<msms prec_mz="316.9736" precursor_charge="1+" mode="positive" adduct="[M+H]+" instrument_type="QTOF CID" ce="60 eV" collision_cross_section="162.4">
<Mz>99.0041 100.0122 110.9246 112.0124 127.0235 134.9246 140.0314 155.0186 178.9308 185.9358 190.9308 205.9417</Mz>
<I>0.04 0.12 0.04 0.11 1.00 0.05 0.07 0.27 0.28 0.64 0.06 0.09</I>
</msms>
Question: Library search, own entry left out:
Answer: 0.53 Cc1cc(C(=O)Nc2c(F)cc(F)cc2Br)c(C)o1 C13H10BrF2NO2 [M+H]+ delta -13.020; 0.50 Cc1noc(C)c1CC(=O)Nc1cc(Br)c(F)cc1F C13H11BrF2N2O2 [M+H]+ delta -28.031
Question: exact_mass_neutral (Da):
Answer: 315.9659
Question: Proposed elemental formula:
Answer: C11H7BrF2N2O2
Question: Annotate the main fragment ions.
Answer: 155.0186 C7H3F2NO+; 127.0235 C6H3F2N+; 112.0124 C6H2F2+
Question: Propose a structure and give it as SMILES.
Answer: c1(NC(=O)c2cc(C)no2)cc(F)cc(F)c1Br
